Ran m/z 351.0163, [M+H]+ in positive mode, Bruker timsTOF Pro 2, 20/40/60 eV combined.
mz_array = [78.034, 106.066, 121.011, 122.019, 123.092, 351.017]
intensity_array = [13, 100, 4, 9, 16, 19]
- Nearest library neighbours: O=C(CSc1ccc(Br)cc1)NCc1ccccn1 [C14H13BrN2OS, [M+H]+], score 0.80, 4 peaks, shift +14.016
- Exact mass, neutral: 350.0088
- Neutral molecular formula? C15H15BrN2OS
- Main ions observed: 123.092 C7H11N2+, 122.019 C7H6S+, 121.011 C7H5S+, 106.066 C7H8N+, 78.034 C5H4N+
- Can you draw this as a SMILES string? C(C)(NC(=O)CSc1ccc(Br)cc1)c1ccccn1
